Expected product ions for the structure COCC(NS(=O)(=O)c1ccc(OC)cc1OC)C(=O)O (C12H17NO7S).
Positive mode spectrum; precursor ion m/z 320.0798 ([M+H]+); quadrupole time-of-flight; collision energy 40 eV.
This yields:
153.055; 100 / 122.036; 81 / 107.049; 57 / 125.061; 55 / 77.039; 55 / 93.035; 30 / 201.022; 21 / 94.041; 20 / 74.061; 19 / 123.045; 16 / 94.044; 13 / 135.056; 12 / 79.055; 11 / 107.011; 10 / 111.041; 10 / 109.065; 9
CCS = 233.6
